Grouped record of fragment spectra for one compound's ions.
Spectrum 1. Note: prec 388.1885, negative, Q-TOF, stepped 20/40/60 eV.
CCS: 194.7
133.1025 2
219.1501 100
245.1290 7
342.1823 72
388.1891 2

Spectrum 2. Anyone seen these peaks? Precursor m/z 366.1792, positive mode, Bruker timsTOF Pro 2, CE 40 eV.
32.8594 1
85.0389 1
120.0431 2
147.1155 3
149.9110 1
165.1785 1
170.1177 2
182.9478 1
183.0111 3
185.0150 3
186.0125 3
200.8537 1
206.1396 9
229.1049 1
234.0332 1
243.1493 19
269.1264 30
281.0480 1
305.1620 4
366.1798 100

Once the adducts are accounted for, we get 343.1903 from 388.1885 as [M+HCOO]-; 343.1900 from 366.1792 as [M+Na]+.
Formula: C19H25N3O3
Fragments: from the [M+Na]+ precursor, 269.1264 C14H18N2NaO2+
Smiles: Cc1cccc(C(C)(C)CNC(=O)CNC(=O)NCc2ccco2)c1
Name: 2-({[(furan-2-yl)methyl]carbamoyl}amino)-N-[2-methyl-2-(3-methylphenyl)propyl]acetamide
